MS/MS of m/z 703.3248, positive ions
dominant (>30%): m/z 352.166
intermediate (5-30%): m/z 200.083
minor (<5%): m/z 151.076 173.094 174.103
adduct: [2M+H]+
neutral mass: 351.1583
formula: C20H21N3O3
groups: amide; methoxy; benzene ring; imidazole
name: 2-(2,4-dimethoxyphenyl)-N-[3-(1-methyl-1H-imidazol-2-yl)phenyl]acetamide
smiles: COc1ccc(CC(=O)Nc2cccc(-c3nccn3C)c2)c(OC)c1
instrument: Bruker timsTOF Pro 2
collision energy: 60 eV
ccs: 257.0
